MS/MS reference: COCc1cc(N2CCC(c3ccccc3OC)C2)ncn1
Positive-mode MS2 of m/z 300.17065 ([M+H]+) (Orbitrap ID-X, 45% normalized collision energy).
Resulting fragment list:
# m/z, Int., Ion
121.06377, 0.50, 
131.08522, 0.76, C10H11+
133.06326, 1.00, C7H7N3+
134.07105, 0.22, C7H8N3+
139.07393, 0.27, C6H9N3O+
152.08157, 0.78, C7H10N3O+
300.17142, 0.39, C17H22N3O2+
